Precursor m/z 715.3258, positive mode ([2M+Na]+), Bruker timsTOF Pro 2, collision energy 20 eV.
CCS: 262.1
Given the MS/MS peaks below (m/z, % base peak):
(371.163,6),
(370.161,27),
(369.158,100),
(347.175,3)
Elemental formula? C22H22N2O2.
